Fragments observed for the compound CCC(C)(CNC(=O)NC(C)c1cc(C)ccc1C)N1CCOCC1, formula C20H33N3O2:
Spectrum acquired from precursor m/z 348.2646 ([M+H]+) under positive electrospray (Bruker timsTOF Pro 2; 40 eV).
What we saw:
86.0977|0.36 [C5H12N+] 88.0768|0.08 [C4H10NO+]
105.0709|0.07 [C8H9+] 129.1030|0.27 [C6H13N2O+]
131.0863|0.05 [C10H11+] 133.1021|1.00 [C10H13+]
